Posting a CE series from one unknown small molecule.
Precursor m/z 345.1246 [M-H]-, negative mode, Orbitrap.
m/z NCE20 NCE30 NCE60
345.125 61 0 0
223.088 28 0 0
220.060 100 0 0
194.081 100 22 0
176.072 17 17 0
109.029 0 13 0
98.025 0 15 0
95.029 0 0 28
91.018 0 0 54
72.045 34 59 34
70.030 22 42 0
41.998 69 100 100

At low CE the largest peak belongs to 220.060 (C11H10NO4-); by high CE, 41.998 (CNO-) is largest.
Fragmentation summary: 220.060 C11H10NO4-, 194.081 C10H12NO3-, 176.072 C10H10NO2-, 109.029 C6H5O2-, 98.025 C4H4NO2-, 91.018 C6H3O-, 72.045 C3H6NO-, 70.030 C3H4NO-
Best-fit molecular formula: C18H19FN2O4
Translate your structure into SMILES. CC(O)(CNC(=O)NCc1ccc(F)cc1)c1ccc2c(c1)OCO2
